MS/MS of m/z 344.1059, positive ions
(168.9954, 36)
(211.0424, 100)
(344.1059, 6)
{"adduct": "[M+H]+", "candidate_formulas": "C15H19FNO5P (+0.4 ppm), C20H13F4N (+0.6 ppm), C17H17N3O3S (-1.3 ppm); 39 CHNOPSFCl formulas within 5 ppm", "formula": "C17H17N3O3S", "precursor_ion": "C17H18N3O3S+", "smiles": "CCCS(=O)(=O)c1ccccc1C(=O)Nc1nc2ccccc2[nH]1", "instrument": "Orbitrap ID-X", "collision_energy": "NCE 20"}
